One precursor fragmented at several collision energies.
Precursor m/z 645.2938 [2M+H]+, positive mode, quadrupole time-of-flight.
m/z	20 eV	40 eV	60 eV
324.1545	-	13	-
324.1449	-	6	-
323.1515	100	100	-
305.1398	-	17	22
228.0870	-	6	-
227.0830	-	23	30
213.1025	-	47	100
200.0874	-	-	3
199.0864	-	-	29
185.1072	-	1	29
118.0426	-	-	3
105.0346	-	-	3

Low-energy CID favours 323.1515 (C18H19N4O2+), whereas high-energy CID favours 213.1025 (C13H13N2O+).
- For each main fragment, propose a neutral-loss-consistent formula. 323.1515 C18H19N4O2+, 305.1398 C18H17N4O+, 227.0830 C13H11N2O2+, 213.1025 C13H13N2O+, 199.0864 C12H11N2O+, 185.1072 C12H13N2+
- MolecularFormula: C18H18N4O2
- Proper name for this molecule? 4-[(3,5-dimethyl-1H-pyrazol-1-yl)methyl]-N-(4-hydroxypyridin-3-yl)benzamide
- SMILES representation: Cc1cc(C)n(Cc2ccc(C(=O)Nc3cnccc3O)cc2)n1
